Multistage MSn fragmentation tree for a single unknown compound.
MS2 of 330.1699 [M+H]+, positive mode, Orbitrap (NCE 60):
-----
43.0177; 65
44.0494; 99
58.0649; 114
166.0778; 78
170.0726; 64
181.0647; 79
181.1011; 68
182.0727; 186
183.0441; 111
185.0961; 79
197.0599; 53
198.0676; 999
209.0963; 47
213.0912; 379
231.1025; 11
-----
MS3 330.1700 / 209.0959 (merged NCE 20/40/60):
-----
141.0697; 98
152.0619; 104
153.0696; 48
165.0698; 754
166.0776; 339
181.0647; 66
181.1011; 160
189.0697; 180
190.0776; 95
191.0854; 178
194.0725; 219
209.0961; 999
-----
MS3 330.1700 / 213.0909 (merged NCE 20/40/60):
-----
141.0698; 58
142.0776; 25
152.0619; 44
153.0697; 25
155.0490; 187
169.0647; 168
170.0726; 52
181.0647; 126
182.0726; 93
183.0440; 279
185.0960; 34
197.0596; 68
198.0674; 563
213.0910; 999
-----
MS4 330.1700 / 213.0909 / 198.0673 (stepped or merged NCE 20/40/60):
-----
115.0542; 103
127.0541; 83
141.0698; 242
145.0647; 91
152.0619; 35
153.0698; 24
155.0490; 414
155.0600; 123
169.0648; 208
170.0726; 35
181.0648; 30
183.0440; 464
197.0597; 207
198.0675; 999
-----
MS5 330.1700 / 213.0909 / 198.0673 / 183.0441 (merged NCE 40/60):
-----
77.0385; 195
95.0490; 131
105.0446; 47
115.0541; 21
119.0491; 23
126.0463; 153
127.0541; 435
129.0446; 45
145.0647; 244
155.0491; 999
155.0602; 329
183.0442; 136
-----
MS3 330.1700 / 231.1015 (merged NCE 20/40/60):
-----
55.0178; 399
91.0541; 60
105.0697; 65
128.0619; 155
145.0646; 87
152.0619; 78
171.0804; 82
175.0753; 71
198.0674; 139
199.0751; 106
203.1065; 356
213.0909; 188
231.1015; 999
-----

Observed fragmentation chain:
C19H24NO4+, minus C4H11NO3 gives C15H13O+
C19H24NO4+, minus C5H11NO2 gives C14H13O2+, minus CH3 gives C13H10O2+, minus CH3 gives C12H7O2+
C19H24NO4+, minus C5H9NO gives C14H15O3+
What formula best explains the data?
C19H23NO4
Natural-product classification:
Alkaloids / Tyrosine alkaloids / Amarylidaceae alkaloids
Identify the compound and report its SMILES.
COc1ccc2c3c1OC1CC(OC(C)=O)C=CC31CCN(C)C2
Compound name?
O-Acetylgalanthamine
In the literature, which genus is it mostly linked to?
Narcissus
